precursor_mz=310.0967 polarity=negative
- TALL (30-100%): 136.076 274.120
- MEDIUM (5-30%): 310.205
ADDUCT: [M+Cl]-
FORMULA: C14H17N3O3
FRAGMENTS: 274.120 C14H16N3O3-, 136.076 C8H10NO-
NEUTRAL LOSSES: ClH (hydrogen chloride) to 274.120
RDBE: 8
SMILES: CCc1ccc(O)c(NC(=O)CCc2nc(C)no2)c1
INSTRUMENT: Orbitrap ID-X
COLLISION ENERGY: stepped or merged NCE 15/20/60
